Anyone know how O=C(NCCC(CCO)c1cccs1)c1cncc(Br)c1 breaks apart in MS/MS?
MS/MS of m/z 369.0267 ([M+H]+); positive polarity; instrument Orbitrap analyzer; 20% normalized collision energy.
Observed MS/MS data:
369.0264 392
351.0161 66
267.0129 108
212.9659 68
200.9658 23
183.9394 139
151.0575 999
123.0262 132
97.0105 28
